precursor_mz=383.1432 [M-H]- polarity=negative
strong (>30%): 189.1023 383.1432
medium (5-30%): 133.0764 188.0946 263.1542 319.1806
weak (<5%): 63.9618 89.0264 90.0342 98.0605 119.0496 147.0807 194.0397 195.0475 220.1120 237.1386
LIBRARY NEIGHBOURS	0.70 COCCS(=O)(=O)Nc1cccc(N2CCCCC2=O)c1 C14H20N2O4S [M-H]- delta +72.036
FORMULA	C21H24N2O3S
FRAGMENTS	195.0475 C10H11O2S-, 189.1023 C11H13N2O-, 188.0946 C11H12N2O-, 133.0764 C8H9N2-, 98.0605 C5H8NO-, 89.0264 C6H3N-, 63.9618 O2S-
RDBE	11
SMILES	C1CCCc2cc(S(=O)(=O)Nc3cccc(N4CCCCC4=O)c3)ccc21
INSTRUMENT	Orbitrap ID-X
COLLISION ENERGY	NCE 20/60/75 merged
